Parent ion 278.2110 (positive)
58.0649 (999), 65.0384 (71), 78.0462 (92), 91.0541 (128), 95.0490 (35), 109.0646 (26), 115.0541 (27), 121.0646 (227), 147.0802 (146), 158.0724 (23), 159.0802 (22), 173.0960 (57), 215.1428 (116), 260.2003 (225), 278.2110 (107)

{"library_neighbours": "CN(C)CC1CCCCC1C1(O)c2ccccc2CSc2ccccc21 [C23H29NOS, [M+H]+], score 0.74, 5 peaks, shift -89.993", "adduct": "[M+H]+", "candidate_formulas": "C12H28ClN5 (+1.4 ppm), C17H27NO2 (-1.6 ppm), C10H24FN7O (+3.9 ppm), C10H27N7S (-4.1 ppm)", "formula": "C17H27NO2", "fragments": "260.2003 C17H26NO+, 215.1428 C15H19O+, 147.0802 C10H11O+, 121.0646 C8H9O+, 91.0541 C7H7+, 78.0462 C6H6+, 65.0384 C5H5+, 58.0649 C3H8N+", "class": "Benzenoids > Phenol ethers > Anisoles", "smiles": "COc1ccc(C(CN(C)C)C2(O)CCCCC2)cc1", "name": "venlafaxine", "instrument": "Orbitrap ID-X, MSn scans merged into one pseudo-MS2", "collision_energy": "merged NCE 20/30/40/60"}
